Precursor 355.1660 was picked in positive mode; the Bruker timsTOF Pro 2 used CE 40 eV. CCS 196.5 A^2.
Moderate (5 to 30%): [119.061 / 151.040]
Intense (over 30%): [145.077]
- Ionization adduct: [M+H]+
- Write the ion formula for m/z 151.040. C8H7O3+
- Seeing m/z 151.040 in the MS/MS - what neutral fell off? C12H16N2O
- Molecular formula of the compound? C20H22N2O4
- From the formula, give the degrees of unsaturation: 11
- Proposed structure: c1cc(OC(C)C)c(OC)cc1C(=O)OCc1cn2cc(C)ccc2n1
